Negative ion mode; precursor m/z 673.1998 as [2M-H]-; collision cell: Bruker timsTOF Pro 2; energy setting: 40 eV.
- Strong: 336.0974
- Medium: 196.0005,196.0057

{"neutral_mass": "337.1031", "formula": "C14H19N5OS2", "smiles": "Cc1ccsc1-c1nsc(NC(=O)NC2CCN(C)CC2)n1"}
